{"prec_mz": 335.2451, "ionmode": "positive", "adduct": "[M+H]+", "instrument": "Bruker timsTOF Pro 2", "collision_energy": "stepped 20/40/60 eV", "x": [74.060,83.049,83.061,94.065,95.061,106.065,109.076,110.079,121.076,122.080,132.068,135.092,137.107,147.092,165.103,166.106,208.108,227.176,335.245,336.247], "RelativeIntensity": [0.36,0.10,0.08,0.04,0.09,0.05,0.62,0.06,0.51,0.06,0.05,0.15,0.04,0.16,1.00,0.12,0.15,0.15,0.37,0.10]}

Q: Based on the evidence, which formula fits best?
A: C18H30N4O2
Q: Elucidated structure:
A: C1C(NC(=O)NC2CC(C(C)(C)C)C2)CCOC1c1ccnn1C
